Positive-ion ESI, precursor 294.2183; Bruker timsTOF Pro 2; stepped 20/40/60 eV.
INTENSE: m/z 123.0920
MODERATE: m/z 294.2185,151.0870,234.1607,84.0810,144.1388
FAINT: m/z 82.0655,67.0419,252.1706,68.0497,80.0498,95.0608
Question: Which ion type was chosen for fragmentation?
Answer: [M+H]+
Question: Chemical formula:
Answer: C16H27N3O2
Question: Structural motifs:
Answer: amide, piperidine, pyrazole
Question: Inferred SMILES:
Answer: Cc1n[nH]c(C)c1C(C)C(=O)N1CCC(OC(C)C)CC1
